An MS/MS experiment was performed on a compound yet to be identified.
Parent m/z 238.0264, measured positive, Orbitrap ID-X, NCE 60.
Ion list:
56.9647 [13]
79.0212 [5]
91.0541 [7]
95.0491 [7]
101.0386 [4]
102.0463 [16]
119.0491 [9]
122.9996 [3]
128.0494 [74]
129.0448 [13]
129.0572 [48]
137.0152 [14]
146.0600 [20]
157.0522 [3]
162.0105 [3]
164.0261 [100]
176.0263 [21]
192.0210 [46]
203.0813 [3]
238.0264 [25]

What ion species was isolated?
[M+H]+
Neutral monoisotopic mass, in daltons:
237.0193
Proposed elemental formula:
C11H8ClNO3
Structure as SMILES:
Cn1cc(C(=O)O)c(=O)c2cc(Cl)ccc21
